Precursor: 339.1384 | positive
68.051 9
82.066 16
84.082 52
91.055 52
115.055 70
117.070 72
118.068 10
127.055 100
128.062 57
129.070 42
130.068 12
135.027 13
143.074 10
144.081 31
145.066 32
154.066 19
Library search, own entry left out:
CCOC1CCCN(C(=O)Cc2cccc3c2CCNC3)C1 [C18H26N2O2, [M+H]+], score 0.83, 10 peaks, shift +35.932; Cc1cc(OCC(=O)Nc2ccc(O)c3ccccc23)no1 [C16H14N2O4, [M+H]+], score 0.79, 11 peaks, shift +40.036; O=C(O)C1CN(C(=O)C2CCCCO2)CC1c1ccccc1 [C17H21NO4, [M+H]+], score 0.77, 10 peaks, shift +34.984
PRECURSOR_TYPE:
[M+H]+
If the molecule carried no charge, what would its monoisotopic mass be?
338.1300
Which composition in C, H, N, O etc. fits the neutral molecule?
C16H22N2O4S
Annotate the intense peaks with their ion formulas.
127.055 C10H7+, 117.070 C9H9+, 115.055 C9H7+
Structural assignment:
CC1CCN(S(=O)(=O)N2CC(C(=O)O)C(c3ccccc3)C2)C1
Which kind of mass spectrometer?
Bruker timsTOF Pro 2
Which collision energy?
60 eV
Collision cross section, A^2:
173.8
